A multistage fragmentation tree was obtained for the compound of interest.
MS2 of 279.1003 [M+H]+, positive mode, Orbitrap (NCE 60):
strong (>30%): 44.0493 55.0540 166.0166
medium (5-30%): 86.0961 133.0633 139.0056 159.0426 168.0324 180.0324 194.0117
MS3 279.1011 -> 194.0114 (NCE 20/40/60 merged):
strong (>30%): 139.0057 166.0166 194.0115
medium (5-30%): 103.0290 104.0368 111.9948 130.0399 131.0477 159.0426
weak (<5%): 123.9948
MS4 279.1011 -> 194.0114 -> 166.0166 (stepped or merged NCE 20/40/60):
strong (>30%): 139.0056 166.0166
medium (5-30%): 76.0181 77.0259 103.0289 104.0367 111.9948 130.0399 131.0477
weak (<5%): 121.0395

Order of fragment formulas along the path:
C13H16ClN4O+ -(C5H11N)-> C8H5ClN3O+ -(CO)-> C7H5ClN3+
{"formula": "C13H15ClN4O", "smiles": "CN(CC1CC1)C(=O)Nc1ccc(Cl)c2cn[nH]c12"}
